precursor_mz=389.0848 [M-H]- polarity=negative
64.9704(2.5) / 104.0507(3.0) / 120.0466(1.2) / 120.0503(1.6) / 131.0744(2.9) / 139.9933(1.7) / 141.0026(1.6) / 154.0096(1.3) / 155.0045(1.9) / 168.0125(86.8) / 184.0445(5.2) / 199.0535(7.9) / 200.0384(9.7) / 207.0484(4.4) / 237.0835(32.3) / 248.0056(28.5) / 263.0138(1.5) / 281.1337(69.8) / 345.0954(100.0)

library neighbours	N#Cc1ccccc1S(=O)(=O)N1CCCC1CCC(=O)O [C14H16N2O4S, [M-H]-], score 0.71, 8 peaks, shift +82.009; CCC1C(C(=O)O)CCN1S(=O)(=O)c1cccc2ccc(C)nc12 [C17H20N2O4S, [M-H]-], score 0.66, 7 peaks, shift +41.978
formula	C15H22N2O6S2
rdbe	6
smiles	CC1CC(C(=O)O)CN(S(=O)(=O)c2ccc(S(=O)(=O)N(C)C)cc2)C1
instrument	Bruker timsTOF Pro 2
collision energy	40 eV
ccs	177.9
